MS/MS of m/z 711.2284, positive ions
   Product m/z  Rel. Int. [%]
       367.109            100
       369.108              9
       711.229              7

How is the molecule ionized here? [2M+Na]+
Mass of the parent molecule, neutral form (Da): 344.1195
So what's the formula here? C18H20N2O3S
Identify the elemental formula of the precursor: C36H40N4NaO6S2+
Compute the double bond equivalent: 10
Instrument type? Bruker timsTOF Pro 2
Energy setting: 20 eV
CCS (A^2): 265.2
